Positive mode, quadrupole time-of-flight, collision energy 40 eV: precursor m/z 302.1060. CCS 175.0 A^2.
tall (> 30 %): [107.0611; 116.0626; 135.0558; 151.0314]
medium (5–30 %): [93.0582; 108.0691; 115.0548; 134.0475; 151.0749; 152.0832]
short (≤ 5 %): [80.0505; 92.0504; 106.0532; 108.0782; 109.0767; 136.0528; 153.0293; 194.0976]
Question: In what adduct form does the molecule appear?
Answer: [M+H]+
Question: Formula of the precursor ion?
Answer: C16H17ClN3O+
Question: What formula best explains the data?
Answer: C16H16ClN3O
Question: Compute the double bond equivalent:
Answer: 10
Question: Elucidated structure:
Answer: O=C(NCc1ccncc1)NC1CCc2cc(Cl)ccc21
